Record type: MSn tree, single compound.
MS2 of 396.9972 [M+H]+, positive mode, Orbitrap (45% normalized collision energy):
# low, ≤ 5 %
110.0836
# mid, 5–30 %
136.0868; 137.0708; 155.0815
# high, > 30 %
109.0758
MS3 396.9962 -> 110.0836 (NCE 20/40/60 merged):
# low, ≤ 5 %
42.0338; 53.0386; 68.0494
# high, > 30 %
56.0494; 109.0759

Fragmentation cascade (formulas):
C14H14BrN4O3S+ -(C8H4BrN2O3S)-> C6H10N2+
formula: C14H13BrN4O3S
smiles: Cc1c(CC(=O)NS(=O)(=O)c2cc(Br)cc(C#N)c2)cnn1C
